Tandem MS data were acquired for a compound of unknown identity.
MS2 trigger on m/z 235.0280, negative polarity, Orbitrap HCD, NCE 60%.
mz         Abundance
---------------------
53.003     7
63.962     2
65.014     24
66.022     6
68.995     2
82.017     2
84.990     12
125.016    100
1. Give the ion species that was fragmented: [M-H]-
2. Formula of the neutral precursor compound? C11H9ClN2O2
3. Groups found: carboxylic acid, benzene ring, pyrazole, aryl chloride
4. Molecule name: 1-(4-chlorobenzyl)-1H-pyrazole-4-carboxylic acid
5. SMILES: O=C(O)c1cnn(Cc2ccc(Cl)cc2)c1
